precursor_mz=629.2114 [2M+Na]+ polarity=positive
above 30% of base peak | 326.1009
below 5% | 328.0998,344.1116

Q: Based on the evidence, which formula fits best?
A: C14H19F2NO2S
Q: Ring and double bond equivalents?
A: 5
Q: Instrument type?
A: Bruker timsTOF Pro 2
Q: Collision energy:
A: 20 eV
Q: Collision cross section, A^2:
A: 241.9
